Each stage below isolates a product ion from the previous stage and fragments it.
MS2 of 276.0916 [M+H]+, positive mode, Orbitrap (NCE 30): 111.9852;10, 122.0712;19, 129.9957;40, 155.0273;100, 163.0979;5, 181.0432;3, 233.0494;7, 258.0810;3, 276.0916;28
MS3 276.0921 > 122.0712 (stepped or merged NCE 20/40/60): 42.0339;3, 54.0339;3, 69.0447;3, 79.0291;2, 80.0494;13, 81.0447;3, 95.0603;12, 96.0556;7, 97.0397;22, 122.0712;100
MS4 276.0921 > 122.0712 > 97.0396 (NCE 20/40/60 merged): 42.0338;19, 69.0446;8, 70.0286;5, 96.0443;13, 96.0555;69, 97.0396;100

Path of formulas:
C12H14N5OS+ -(C6H6N2OS)-> C6H8N3+
- State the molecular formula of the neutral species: C12H13N5OS
- Translate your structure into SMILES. O=C(c1cscn1)N1CCN(c2ncccn2)CC1
